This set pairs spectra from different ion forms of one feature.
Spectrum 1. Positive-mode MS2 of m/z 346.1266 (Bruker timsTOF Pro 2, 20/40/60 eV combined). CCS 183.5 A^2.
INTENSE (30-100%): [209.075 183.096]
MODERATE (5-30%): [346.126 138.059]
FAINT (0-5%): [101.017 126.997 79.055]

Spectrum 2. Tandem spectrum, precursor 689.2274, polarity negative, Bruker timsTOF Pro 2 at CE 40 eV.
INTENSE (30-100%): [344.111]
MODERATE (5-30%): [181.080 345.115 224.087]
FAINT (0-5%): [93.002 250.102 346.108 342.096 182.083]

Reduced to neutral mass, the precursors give 345.1193 from 346.1266 as [M+H]+, 345.1173 from 689.2274 as [2M-H]-.
Which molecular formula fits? C14H23N3O3S2
Which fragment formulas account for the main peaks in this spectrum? from the [M+H]+ precursor, 209.075 C10H13N2OS+, 183.096 C9H15N2S+, 138.059 C4H12NO2S+, 101.017 C3H5N2S+
SMILES: CCS(=O)(=O)CCNC(=O)Nc1ncc(C2CCCCC2)s1
Compound: 1-(5-cyclohexyl-1,3-thiazol-2-yl)-3-[2-(ethanesulfonyl)ethyl]urea
